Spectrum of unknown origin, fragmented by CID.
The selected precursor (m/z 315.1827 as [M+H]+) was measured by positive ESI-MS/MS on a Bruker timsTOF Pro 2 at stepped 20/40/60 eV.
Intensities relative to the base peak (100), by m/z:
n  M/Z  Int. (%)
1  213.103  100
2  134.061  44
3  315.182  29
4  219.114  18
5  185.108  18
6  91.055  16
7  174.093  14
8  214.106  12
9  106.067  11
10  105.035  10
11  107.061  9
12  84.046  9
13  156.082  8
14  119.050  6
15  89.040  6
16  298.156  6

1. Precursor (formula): C17H23N4O2+
2. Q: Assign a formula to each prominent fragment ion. 219.114 C12H15N2O2+; 213.103 C13H13N2O+; 185.108 C12H13N2+; 134.061 C8H8NO+; 91.055 C7H7+
3. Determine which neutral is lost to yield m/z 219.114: C5H8N2
4. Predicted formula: C17H22N4O2
5. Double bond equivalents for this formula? 9
6. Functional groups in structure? amide, benzene ring, pyrazole
7. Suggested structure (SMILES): c1cc(Cn2nc(C)cc2C)ccc1C(=O)NCCCC(N)=O
